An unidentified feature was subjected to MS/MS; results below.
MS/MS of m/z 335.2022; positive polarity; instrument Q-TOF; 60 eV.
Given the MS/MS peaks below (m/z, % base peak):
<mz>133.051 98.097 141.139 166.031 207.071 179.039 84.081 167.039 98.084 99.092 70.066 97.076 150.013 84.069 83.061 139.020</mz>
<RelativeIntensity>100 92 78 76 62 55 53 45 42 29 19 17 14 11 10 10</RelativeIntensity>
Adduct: [M+H]+
Formula: C16H26N6S
Name: 1-[3-({1-methyl-1H-pyrazolo[3,4-d]pyrimidin-4-yl}sulfanyl)propyl]-4-(propan-2-yl)piperazine
Smiles: C(CSc1ncnc2c1cnn2C)CN1CCN(C(C)C)CC1
